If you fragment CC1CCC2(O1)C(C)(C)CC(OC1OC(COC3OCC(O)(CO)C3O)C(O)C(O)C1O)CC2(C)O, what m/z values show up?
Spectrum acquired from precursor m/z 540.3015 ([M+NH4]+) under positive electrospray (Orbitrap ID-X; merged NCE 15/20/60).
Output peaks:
| m/z | rel. int. |
|---|---|
| 69.033 | 13 |
| 85.028 | 10 |
| 99.080 | 21 |
| 109.101 | 9 |
| 115.039 | 11 |
| 133.049 | 12 |
| 193.159 | 22 |
| 211.170 | 100 |
| 229.180 | 18 |
| 295.103 | 9 |
| 373.223 | 11 |
| 505.265 | 19 |
